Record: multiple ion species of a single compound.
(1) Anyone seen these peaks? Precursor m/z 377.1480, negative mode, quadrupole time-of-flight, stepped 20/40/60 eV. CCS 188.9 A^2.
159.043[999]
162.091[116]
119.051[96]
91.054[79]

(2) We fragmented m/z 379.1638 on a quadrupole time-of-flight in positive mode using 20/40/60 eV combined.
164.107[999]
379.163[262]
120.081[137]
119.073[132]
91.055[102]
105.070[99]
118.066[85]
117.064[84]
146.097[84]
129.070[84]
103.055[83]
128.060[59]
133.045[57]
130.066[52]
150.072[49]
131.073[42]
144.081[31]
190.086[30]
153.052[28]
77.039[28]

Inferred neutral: 378.1553 from 377.1480 as [M-H]-, 378.1565 from 379.1638 as [M+H]+
Question: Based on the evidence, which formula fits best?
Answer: C20H21F3N2O2
Question: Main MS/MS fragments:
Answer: from the [M-H]- precursor, 162.091 C10H12NO-, 159.043 C8H6F3-, 119.051 C8H7O-, 91.054 C7H7-
Question: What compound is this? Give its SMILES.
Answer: c1ccccc1C1CN(C(=O)NCCc2ccccc2C(F)(F)F)CCO1
